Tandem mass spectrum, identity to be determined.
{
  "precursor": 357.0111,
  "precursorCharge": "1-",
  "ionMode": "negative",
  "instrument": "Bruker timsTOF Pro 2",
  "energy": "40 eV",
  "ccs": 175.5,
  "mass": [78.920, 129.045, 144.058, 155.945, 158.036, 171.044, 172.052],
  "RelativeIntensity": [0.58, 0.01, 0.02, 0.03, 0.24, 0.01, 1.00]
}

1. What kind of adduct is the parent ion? [M-H]-
2. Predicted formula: C14H11BrN6O
3. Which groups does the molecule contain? amide; benzene ring; pyridine; aryl bromide
4. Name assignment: 5-bromo-N-[4-methyl-3-(1H-1,2,3,4-tetrazol-1-yl)phenyl]pyridine-3-carboxamide
5. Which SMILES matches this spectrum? c1(C)ccc(NC(=O)c2cncc(Br)c2)cc1-n1cnnn1
